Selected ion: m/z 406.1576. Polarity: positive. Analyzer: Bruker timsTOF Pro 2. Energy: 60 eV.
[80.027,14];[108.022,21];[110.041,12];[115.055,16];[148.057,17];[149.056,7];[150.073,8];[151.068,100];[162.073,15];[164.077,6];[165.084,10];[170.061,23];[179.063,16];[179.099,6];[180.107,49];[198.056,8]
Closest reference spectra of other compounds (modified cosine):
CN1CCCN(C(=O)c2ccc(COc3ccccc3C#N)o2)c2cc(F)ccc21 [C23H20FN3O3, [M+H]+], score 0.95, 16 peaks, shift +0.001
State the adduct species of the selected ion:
[M+Na]+
Formula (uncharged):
C18H26FN3O3S
Q: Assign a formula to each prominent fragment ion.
179.099 C10H12FN2+; 165.084 C9H10FN2+; 151.068 C8H8FN2+; 150.073 C9H9FN+; 110.041 C6H5FN+
Molecular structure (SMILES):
CC1CCS(=O)(=O)CCN1CC(=O)N1CCN(c2ccccc2F)CC1
